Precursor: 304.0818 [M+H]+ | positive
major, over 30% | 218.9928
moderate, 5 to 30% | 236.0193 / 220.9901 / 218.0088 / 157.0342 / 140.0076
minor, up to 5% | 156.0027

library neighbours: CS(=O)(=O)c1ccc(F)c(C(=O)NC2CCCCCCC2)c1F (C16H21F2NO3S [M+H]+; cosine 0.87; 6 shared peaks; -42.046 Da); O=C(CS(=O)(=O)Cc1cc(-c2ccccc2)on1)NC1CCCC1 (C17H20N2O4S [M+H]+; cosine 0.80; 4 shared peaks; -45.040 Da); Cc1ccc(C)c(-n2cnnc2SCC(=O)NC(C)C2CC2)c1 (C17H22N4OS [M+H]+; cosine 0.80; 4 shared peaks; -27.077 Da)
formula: C13H15F2NO3S
fragments: 236.0193 C8H8F2NO3S+; 218.9928 C8H5F2O3S+; 140.0076 C7H2F2O+
groups: amide, sulfone, benzene ring, aryl fluoride
smiles: CS(=O)(=O)c1ccc(F)c(C(=O)NC2CCCC2)c1F
instrument: Bruker timsTOF Pro 2
collision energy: 40 eV
ccs: 166.6
